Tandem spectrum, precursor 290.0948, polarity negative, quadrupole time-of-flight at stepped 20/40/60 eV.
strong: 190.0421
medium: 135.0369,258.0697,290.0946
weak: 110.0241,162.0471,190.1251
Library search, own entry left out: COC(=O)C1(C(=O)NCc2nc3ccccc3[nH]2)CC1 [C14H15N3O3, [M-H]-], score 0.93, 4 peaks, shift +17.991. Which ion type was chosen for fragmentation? [M-H]-. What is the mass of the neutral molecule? 291.1019. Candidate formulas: C14H14FN3O3 (+0.5 ppm), C11H15F2N3O4 (-3.4 ppm), C9H17N5O4S (+6.7 ppm), C12H13F4N3O (+8.9 ppm); 37 CHNOPSFCl formulas within 10 ppm. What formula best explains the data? C14H14FN3O3. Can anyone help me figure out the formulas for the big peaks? 258.0697 C13H9FN3O2-; 190.0421 C9H5FN3O-; 135.0369 C7H4FN2-. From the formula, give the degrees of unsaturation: 9. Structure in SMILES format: COC(=O)C1(C(=O)NCc2nc3cc(F)ccc3[nH]2)CC1. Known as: methyl 1-{[(5-fluoro-1H-1,3-benzodiazol-2-yl)methyl]carbamoyl}cyclopropane-1-carboxylate.
